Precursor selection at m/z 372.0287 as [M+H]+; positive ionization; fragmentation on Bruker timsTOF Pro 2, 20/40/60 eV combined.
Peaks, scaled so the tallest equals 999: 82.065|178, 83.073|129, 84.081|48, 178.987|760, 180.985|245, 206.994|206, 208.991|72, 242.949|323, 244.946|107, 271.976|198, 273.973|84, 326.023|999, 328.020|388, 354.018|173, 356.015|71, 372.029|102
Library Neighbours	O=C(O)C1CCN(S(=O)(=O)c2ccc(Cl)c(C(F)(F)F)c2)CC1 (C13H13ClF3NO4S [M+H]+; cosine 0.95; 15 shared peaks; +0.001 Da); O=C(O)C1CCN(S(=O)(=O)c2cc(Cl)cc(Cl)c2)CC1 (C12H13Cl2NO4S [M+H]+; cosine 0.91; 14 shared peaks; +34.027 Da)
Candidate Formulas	C13H13ClF3NO4S (+2.2 ppm), C11H15ClF5NOS2 (+2.8 ppm), C12H16F2NO4PS2 (-3.3 ppm), C21H6FNO5 (-4.3 ppm), C15HF4N7O (+9.6 ppm); 162 CHNOPSFCl formulas within 10 ppm
Formula	C13H13ClF3NO4S
Precursor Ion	C13H14ClF3NO4S+
Fragments	326.023 C12H12ClF3NO2S+; 271.976 C8H6ClF3NO2S+; 242.949 C7H3ClF3O2S+; 178.987 C7H3ClF3+; 82.065 C5H8N+
Smiles	O=C(O)C1CCN(S(=O)(=O)c2cc(C(F)(F)F)ccc2Cl)CC1
